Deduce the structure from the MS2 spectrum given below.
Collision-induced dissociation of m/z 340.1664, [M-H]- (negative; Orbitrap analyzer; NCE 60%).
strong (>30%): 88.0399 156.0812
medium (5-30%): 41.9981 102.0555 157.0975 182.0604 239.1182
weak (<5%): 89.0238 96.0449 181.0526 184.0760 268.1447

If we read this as [M-H]-, the neutral should be 340.1664 + 1.0073 = 341.1737 Da.
19 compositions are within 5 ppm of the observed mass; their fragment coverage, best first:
C19H23N3O3 -0.8 ppm, 100%
C10H25FN7O3P -1.1 ppm, 98%
C9H21F2N9O3 +0.4 ppm, 96%
C12H20FN9O2 +3.7 ppm, 95%
C13H24N7O2P +2.2 ppm, 93%
Fragment-based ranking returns C19H23N3O3; error = -0.8 ppm, RDBE = 10.
Assign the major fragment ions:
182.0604 C12H8NO-, loss of C7H14N2O2
157.0975 C7H13N2O2-, loss of C12H9NO
156.0812 C11H10N-, loss of C8H12N2O3
88.0399 C3H6NO2-, loss of C16H16N2O
41.9981 CNO-, loss of C18H22N2O2; cyanate
Fragment-to-structure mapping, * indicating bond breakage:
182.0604 *C(=O)c1c[nH]cc1Cc1ccccc1
157.0975 *N1CCN(C(=O)COC)CC1
156.0812 *c1c[nH]cc1Cc1ccccc1
88.0399 *N(*)C(=O)COC
Pretty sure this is COCC(=O)N1CCN(C(=O)c2c[nH]cc2Cc2ccccc2)CC1 - formula checks out as C19H23N3O3.
